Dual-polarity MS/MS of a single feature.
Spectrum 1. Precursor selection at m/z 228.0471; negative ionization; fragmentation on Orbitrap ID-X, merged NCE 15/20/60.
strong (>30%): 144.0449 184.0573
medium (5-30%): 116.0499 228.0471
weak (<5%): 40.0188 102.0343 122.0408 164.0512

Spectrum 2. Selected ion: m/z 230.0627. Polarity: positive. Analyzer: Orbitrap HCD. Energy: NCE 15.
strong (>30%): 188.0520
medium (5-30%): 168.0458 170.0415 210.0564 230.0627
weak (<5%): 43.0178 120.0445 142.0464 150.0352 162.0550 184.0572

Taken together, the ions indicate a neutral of 229.0544 from 228.0471 as [M-H]-; 229.0554 from 230.0627 as [M+H]+.
- Give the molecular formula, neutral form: C10H9F2NO3
- Peak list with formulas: from the [M+H]+ precursor, 210.0564 C10H9FNO3+; 188.0520 C8H8F2NO2+; 170.0415 C8H6F2NO+; 168.0458 C8H7FNO2+; 43.0178 C2H3O+
- Structure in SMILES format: CC(=O)Nc1ccccc1C(F)(F)C(=O)O
- Proposed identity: 2-(2-acetamidophenyl)-2,2-difluoroacetic acid
